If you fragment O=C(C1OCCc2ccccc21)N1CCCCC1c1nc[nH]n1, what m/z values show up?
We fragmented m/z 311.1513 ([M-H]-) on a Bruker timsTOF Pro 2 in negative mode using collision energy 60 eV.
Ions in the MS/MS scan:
68.025 14 C2H2N3-
81.034 5 C5H5O-
82.043 2 C3H4N3-
94.041 8 C4H4N3-
107.048 23 C7H7O-
121.051 2 C5H5N4-
149.083 11 C7H9N4-
151.099 100 C7H11N4-
CCS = 175.8
